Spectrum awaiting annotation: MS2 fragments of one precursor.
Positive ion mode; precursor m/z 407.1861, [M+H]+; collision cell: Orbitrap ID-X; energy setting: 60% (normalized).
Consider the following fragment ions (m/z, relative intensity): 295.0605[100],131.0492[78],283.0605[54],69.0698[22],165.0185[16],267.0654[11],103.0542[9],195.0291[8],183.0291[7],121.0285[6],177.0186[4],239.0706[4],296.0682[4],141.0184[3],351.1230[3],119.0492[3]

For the [M+H]+ case the neutral comes to 407.1861 - 1.0073 = 406.1788 Da.
Note: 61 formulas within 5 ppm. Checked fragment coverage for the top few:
C18H26N6O3S +0.3 ppm, 85%
C25H26O5 +2.0 ppm, 100%
C23H28F2O2S +2.5 ppm, 100%
C15H24F2N6O5 +3.0 ppm, 96%
Result: C25H26O5 (+2.0 ppm, RDBE 13). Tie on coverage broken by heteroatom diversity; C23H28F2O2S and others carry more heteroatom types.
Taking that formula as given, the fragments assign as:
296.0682 C17H12O5+, loss of C8H15
295.0605 C17H11O5+, loss of C8H16
283.0605 C16H11O5+, loss of C9H16
267.0654 C16H11O4+, loss of C9H16O
239.0706 C15H11O3+, loss of C10H16O2
177.0186 C9H5O4+, loss of C16H22O
69.0698 C5H9+, loss of C20H18O5; prenyl cation
Substructure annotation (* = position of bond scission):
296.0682 *Cc1cc(-c2coc3c(C*)c(O)cc(O)c3c2=O)ccc1O
295.0605 *Cc1cc(-c2coc3c(C*)c(O)cc(O)c3c2=O)ccc1O
177.0186 *c1coc2c(*)c(O)cc(O)c2c1=O
Identified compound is isolupalbigenin; C25H26O5; CC(C)=CCc1cc(-c2coc3c(CC=C(C)C)c(O)cc(O)c3c2=O)ccc1O
Compound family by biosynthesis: Shikimates and Phenylpropanoids > Isoflavonoids > Isoflavones
